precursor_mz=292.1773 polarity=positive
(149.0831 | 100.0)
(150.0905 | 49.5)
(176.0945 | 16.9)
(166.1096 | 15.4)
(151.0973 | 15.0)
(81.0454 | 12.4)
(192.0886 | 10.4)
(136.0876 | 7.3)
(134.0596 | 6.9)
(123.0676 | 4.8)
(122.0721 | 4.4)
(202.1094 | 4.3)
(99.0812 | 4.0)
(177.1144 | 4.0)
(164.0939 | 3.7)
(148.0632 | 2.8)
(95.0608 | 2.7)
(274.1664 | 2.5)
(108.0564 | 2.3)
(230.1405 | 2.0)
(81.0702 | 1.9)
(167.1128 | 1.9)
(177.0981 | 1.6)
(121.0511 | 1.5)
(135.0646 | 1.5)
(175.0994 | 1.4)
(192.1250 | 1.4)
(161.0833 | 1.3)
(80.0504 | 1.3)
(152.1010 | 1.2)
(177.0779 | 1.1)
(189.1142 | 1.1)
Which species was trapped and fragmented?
[M+H]+
Neutral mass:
291.1695
Which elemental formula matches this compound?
C14H21N5O2
What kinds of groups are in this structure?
amide, pyrazole
Top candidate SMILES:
CCc1nn(C)c2[nH]nc(NC(=O)C3CCCOC3C)c12
MS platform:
Bruker timsTOF Pro 2
Collision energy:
40 eV
Collision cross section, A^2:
172.3
